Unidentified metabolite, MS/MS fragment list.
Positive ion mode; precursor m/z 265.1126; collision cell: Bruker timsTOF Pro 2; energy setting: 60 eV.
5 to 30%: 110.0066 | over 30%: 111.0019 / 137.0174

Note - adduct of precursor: [M+H]+
Deduce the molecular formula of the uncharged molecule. C12H16N4OS
SMILES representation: CC1CC(NC(=O)NCc2cn3ccsc3n2)C1
Name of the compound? 1-({imidazo[2,1-b][1,3]thiazol-6-yl}methyl)-3-(3-methylcyclobutyl)urea
